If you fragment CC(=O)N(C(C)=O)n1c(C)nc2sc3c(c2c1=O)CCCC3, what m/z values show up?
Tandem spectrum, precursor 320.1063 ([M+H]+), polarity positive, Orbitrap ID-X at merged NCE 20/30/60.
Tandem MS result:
Big peaks: 221.074 [C11H13N2OS+]	278.097 [C13H16N3O2S+]
Mid-size peaks: 180.048	191.064 [C10H11N2S+]	219.059 [C11H11N2OS+]	320.108
Small peaks: 176.053	207.071	220.066 [C11H12N2OS+]	236.085 [C11H14N3OS+]
